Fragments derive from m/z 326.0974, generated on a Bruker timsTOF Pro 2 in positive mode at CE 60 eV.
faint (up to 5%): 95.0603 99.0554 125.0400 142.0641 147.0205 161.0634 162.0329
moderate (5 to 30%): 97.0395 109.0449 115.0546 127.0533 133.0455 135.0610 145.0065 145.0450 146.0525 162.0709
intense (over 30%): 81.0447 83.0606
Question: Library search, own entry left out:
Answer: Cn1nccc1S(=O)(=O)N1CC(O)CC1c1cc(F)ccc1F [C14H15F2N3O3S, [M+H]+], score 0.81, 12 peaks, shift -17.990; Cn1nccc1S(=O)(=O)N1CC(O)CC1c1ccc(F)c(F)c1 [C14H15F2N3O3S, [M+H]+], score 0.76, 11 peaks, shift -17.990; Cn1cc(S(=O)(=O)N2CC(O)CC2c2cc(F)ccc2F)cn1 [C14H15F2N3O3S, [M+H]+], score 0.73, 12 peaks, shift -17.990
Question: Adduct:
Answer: [M+H]+
Question: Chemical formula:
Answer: C14H16FN3O3S
Question: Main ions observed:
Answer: 162.0709 C10H9FN+; 145.0065 C4H5N2O2S+; 135.0610 C9H8F+; 133.0455 C9H6F+; 115.0546 C9H7+; 109.0449 C7H6F+; 83.0606 C4H7N2+; 81.0447 C4H5N2+
Question: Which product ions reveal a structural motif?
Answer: 109.0449 = fluorobenzyl
Question: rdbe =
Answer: 8
Question: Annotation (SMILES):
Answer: Cn1nccc1S(=O)(=O)N1CC(O)CC1c1ccc(F)cc1
